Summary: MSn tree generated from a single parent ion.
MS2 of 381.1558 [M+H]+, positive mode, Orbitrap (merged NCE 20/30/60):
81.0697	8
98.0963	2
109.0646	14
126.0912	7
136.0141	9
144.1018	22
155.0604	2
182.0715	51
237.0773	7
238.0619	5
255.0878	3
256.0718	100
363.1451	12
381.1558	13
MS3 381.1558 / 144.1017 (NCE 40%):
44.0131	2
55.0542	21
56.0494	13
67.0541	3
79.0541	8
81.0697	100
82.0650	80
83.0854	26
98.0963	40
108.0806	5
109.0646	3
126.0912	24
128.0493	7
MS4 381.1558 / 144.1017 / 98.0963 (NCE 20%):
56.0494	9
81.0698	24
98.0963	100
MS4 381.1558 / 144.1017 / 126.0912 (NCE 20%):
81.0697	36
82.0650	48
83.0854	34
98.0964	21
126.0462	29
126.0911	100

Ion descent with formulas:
C20H21N4O4+, minus C13H7N3O2 gives C7H14NO2+, minus CH2O2 gives C6H12N+
C20H21N4O4+, minus C13H7N3O2 gives C7H14NO2+, minus H2O gives C7H12NO+
Identify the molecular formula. C20H20N4O4. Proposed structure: O=C(NC1CCCCC1C(=O)O)c1c[nH]n2c(=O)cc(-c3ccccc3)nc12.
